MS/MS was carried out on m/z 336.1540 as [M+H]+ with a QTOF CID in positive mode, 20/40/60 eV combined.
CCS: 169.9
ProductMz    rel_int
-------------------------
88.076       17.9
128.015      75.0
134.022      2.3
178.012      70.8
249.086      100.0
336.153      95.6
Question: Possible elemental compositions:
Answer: C14H20F3N3O3 (+3.1 ppm), C12H17F4N7 (-4.3 ppm), C22H22ClN (+7.9 ppm); 45 CHNOPSFCl formulas within 10 ppm
Question: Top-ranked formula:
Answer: C14H20F3N3O3
Question: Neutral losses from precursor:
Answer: C4H9NO (morpholine) to 249.086
Question: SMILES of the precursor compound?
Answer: Cc1noc(C(F)(F)F)c1C(=O)NCC(C)(C)N1CCOCC1
